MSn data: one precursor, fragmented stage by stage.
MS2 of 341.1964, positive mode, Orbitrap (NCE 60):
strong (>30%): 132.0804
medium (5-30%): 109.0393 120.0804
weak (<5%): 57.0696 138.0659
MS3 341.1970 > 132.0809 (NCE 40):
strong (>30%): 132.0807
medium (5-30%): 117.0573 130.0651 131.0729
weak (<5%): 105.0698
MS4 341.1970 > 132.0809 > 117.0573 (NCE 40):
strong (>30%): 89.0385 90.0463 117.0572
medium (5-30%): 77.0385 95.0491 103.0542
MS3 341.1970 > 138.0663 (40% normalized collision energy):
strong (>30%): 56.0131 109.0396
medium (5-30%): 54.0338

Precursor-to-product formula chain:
C19H25N4O2+ -(C10H15N3O2)-> C9H10N+ -(CH3)-> C8H7N+
C19H25N4O2+ -(C13H17NO)-> C6H8N3O+
{"adduct": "[M+H]+", "formula": "C19H24N4O2", "name": "1-METHYL-N-{[1-(3-METHYLBUTANOYL)-2,3-DIHYDRO-1H-INDOL-5-YL]METHYL}-1H-PYRAZOLE-5-CARBOXAMIDE", "smiles": "CC(C)CC(=O)N1CCc2cc(CNC(=O)c3ccnn3C)ccc21"}
